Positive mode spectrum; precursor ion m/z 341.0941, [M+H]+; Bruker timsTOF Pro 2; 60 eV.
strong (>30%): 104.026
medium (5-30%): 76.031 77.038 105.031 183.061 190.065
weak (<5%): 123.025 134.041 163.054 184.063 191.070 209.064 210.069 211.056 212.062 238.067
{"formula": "C18H13FN2O4", "smiles": "NC(=O)COC(=O)c1ccccc1-c1ncc(-c2ccccc2F)o1", "name": "carbamoylmethyl 2-[5-(2-fluorophenyl)-1,3-oxazol-2-yl]benzoate"}
